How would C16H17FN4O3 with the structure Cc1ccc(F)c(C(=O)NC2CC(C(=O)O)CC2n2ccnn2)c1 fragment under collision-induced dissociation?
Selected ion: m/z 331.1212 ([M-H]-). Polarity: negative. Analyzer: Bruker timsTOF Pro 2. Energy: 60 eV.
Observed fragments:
<pre>
    mz 89.039 height 100 assignment C7H5-
    mz 68.025 height 33 assignment C2H2N3-
    mz 109.045 height 27 assignment C7H6F-
    mz 197.071 height 15
    mz 129.059 height 14
    mz 173.072 height 13
    mz 158.062 height 13
    mz 130.065 height 7 assignment C9H8N-
    mz 154.054 height 5
    mz 121.078 height 4 assignment C7H9N2-
    mz 196.063 height 3
    mz 94.030 height 2 assignment C5H4NO-
</pre>
CCS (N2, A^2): 176.9
